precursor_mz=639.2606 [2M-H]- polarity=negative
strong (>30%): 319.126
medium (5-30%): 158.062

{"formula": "C17H18F2N2O2", "fragments": "319.126 C17H17F2N2O2-", "smiles": "Cc1c(C(=O)NCC2C(C)(C)C2(F)F)c2ccccc2[nH]c1=O", "instrument": "Bruker timsTOF Pro 2", "collision_energy": "40 eV", "ccs": "236.8"}
